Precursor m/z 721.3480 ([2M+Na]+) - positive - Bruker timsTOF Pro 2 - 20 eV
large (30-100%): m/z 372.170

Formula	C21H23N3O2
